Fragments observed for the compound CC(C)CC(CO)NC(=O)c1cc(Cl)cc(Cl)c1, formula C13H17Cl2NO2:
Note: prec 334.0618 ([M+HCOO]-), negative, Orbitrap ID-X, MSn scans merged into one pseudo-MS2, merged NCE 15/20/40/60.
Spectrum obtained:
41.9983	528	CNO-
44.9977	68
142.0873	381	C7H12NO2-
144.9618	193	C6H3Cl2-
288.0560	999	C13H16Cl2NO2-
